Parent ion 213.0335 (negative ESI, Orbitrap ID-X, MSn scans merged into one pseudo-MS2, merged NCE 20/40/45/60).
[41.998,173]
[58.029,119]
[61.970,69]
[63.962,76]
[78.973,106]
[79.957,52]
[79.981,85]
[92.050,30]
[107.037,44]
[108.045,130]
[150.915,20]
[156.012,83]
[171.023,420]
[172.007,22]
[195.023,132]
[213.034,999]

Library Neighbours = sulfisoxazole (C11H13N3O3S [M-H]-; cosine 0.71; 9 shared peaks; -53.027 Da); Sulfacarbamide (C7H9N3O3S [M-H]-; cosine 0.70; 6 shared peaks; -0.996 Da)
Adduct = [M-H]-
Neutral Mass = 214.0412
Candidate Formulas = C11H6F4 (+1.0 ppm), C8H10N2O3S (-2.0 ppm), C9H3FN6 (+2.1 ppm); 9 CHNOPSFCl formulas within 5 ppm
Formula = C8H10N2O3S
Fragments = 195.023 C8H7N2O2S-, 171.023 C6H7N2O2S-, 41.998 CNO-
Name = sulfacetamide
Smiles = C(C)(=O)NS(=O)(=O)c1ccc(N)cc1
